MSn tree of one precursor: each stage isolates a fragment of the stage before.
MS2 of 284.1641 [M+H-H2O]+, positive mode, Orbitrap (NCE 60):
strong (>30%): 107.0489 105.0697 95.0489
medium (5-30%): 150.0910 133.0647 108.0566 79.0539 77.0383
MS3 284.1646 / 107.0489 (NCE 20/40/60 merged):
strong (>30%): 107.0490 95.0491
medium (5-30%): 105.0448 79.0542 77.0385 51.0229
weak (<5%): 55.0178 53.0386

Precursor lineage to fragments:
C18H22NO2+, minus C11H15NO gives C7H7O+
Question: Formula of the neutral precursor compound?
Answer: C18H23NO3
Question: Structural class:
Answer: Phenylpropanes
Question: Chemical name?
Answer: isoxsuprine
Question: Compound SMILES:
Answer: CC(COc1ccccc1)NC(C)C(O)c1ccc(O)cc1
